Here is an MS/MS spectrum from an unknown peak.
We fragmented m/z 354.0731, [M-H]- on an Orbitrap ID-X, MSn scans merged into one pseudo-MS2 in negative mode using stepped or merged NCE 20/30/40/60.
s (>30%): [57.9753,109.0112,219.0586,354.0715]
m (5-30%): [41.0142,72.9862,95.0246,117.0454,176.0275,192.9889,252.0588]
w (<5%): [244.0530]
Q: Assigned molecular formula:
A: C18H17N3OS2
Q: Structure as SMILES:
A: CCC(Sc1ccccc1)C(=O)Nc1nnc(-c2ccccc2)s1
